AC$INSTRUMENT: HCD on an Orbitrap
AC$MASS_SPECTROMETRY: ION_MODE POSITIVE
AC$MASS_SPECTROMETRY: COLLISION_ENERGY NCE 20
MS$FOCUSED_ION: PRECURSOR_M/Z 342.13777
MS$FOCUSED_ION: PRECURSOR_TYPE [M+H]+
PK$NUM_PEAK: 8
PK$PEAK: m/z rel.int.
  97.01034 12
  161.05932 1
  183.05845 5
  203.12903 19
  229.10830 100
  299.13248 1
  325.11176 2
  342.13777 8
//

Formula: C17H19N5OS
Smiles: Cc1cc(-c2cccnc2)nn1CCNC(=O)NCc1cccs1
